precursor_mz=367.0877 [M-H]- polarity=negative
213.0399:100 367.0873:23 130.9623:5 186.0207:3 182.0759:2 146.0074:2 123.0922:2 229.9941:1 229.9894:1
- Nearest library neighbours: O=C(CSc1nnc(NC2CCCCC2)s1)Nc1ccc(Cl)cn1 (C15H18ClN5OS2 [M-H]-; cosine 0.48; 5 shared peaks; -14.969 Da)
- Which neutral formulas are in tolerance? C13H19F3N4OS2 (-0.7 ppm), C10H17F5N4O3S (+2.2 ppm), C8H20ClF2N6O4P (+2.6 ppm), C17H18ClF5O (-4.5 ppm), C15H18Cl2N6O (+8.3 ppm); 142 CHNOPSFCl formulas within 10 ppm
- Suggest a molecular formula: C13H19F3N4OS2
- Predicted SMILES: CC(Sc1nnc(NC2CCCCC2)s1)C(=O)NCC(F)(F)F
- Instrument: Bruker timsTOF Pro 2
- Energy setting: stepped 20/40/60 eV
- CCS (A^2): 189.6
